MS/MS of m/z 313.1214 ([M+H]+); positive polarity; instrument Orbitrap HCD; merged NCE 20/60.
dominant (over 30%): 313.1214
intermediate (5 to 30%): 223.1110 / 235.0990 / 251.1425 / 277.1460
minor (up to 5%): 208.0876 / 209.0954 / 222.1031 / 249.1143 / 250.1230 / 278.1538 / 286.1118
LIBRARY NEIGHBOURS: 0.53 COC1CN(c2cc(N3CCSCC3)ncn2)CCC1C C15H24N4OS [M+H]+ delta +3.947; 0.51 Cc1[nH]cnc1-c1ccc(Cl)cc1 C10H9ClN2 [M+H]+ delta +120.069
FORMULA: C17H17ClN4
RDBE: 11
SMILES: Cc1cc(N2CCCC2)n2ncc(-c3ccccc3Cl)c2n1
NAME: 3-(2-Chlorophenyl)-5-methyl-7-(pyrrolidin-1-yl)pyrazolo)1,5-a(pyrimidine
